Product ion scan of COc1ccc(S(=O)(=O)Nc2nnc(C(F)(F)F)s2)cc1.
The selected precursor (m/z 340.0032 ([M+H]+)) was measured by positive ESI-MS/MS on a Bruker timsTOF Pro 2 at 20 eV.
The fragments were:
77.0386: 2.1 C6H5+ | 107.0498: 9.9 | 123.0447: 7.6 | 135.0580: 2.5 | 171.0114: 100.0 C7H7O3S+ | 173.0078: 2.6
CCS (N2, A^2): 166.7
